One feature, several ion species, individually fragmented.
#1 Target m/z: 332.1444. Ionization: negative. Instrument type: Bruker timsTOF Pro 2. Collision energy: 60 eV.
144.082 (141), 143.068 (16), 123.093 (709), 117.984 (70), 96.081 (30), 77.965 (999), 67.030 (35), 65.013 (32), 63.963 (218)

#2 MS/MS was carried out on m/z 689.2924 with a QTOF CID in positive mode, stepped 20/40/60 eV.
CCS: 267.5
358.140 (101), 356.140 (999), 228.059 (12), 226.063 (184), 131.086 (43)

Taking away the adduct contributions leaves 333.1517 from 332.1444 as [M-H]-, 333.1516 from 689.2924 as [2M+Na]+.
{"formula": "C17H23N3O2S", "fragments": "from the [2M+Na]+ precursor, 356.140 C17H23N3NaO2S+; 131.086 C10H11+", "smiles": "Cc1ccc2c(c1)CCC2NS(=O)(=O)c1cnn(CC(C)C)c1"}
